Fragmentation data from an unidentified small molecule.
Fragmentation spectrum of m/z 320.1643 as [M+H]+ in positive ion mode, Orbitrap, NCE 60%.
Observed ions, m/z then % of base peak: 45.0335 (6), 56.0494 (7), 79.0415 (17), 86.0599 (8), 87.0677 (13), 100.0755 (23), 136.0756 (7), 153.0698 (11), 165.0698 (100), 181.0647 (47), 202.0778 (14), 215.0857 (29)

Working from [M+H]+: M = 320.1643 - 1.0073 = 319.1570 Da.
Got 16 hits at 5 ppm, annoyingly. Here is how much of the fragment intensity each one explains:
C21H21NO2 -0.6 ppm, 100%
C12H23FN5O2P -1.0 ppm, 91%
C14H18FN7O +4.2 ppm, 100%
Tie-break: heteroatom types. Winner C21H21NO2 (-0.6 ppm, RDBE 12); runner-up C14H18FN7O needs more element kinds.
Explained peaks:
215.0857 C17H11+, loss of C4H11NO2
181.0647 C13H9O+, loss of C8H13NO
165.0698 C13H9+, loss of C8H13NO2
100.0755 C5H10NO+, loss of C16H12O; methylene-morpholinium
79.0415 C5H5N+, loss of C16H17O2
The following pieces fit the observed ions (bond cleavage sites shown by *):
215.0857 *CC#CCC1(*)c2ccccc2-c2ccccc21
181.0647 *C1(O)c2ccccc2-c2ccccc21
165.0698 *C1(*)c2ccccc2-c2ccccc21
100.0755 *CN1CCOCC1
Pretty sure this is OC1(CC#CCN2CCOCC2)c2ccccc2-c2ccccc21 - formula checks out as C21H21NO2.
